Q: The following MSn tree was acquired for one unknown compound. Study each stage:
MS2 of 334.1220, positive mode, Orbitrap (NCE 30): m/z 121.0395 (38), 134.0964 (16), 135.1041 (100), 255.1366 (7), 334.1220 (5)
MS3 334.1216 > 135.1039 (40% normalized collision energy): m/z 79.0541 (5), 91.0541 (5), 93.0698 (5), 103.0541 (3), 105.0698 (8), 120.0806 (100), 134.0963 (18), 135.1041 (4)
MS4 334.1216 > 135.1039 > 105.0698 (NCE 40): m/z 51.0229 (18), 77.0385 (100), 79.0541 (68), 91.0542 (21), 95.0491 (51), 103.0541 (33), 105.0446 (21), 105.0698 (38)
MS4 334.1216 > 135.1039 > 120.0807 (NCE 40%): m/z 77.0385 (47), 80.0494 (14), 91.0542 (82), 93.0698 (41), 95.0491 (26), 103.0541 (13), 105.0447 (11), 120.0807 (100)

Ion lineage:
C16H20N3O3S+ -(C7H7N2O3S)-> C9H13N+ -(CH4N)-> C8H9+
C16H20N3O3S+ -(C7H7N2O3S)-> C9H13N+ -(CH3)-> C8H10N+
- Which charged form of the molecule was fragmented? [M+H]+
- Formula: C16H19N3O3S
- What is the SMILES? Cc1ccc(C)c(N(CC(=O)Nc2cccnc2)S(C)(=O)=O)c1
